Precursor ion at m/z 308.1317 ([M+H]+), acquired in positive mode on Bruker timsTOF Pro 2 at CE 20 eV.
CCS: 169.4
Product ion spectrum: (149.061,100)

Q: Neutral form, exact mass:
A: 307.1242
Q: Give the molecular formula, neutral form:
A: C16H21NO3S
Q: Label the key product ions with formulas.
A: 149.061 C9H9O2+
Q: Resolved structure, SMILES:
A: O=C(CSCc1cccc2c1OCCO2)NC1CCCC1
